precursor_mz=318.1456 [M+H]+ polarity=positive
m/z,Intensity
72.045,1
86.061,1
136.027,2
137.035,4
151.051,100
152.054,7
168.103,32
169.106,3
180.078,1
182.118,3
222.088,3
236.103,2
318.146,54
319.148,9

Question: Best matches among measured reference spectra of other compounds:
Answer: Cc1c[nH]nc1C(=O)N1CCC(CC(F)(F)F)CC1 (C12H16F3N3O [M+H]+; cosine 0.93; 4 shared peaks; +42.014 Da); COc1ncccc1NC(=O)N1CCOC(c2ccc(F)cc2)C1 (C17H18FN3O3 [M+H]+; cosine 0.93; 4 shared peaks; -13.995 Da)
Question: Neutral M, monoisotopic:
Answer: 317.1376
Question: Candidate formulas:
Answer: C10H25Cl2N5O2 (-0.7 ppm), C9H16F5N7 (-1.3 ppm), C16H19N3O4 (+2.4 ppm); 41 CHNOPSFCl formulas within 10 ppm
Question: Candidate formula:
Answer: C16H19N3O4
Question: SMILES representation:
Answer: COc1ncccc1NC(=O)N1CCOC(c2ccc(C)o2)C1
Question: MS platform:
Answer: Bruker timsTOF Pro 2
Question: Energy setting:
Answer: 20 eV
Question: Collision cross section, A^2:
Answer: 178.1
